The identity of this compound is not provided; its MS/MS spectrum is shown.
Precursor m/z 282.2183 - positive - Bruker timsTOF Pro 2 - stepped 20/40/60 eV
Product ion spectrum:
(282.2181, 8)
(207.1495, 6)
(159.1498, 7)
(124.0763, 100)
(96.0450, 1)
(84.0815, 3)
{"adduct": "[M+H]+", "formula": "C15H27N3O2", "smiles": "CCc1nc(C)c(CN2CCC(N(C)CCO)CC2)o1"}
